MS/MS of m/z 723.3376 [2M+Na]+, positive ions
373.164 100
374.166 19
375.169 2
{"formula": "C20H22N4O2", "fragments": "373.164 C20H22N4NaO2+", "instrument": "Bruker timsTOF Pro 2", "collision_energy": "40 eV", "ccs": "270.4"}
